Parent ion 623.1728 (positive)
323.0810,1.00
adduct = [2M+Na]+
formula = C16H13FN2O3
precursor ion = C32H26F2N4NaO6+
instrument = Bruker timsTOF Pro 2
collision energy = 40 eV
ccs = 243.1
